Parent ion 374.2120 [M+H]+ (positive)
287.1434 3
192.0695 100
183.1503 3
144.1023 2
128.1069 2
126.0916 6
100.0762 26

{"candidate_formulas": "C17H29ClFN5O (+0.7 ppm), C17H31N3O4S (+3.2 ppm), C17H32ClN5S (-5.3 ppm), C16H34F2NO2PS (+8.4 ppm); 51 CHNOPSFCl formulas within 10 ppm", "formula": "C17H31N3O4S", "smiles": "O=S(=O)(CCCN1CCOCC1)N1CC2(CCNCC2)C2COCC21", "name": "(3aR,6aS)-1-[3-(morpholin-4-yl)propanesulfonyl]-hexahydrospiro[furo[3,4-b]pyrrole-3,4'-piperidine]", "instrument": "Bruker timsTOF Pro 2", "collision_energy": "40 eV"}
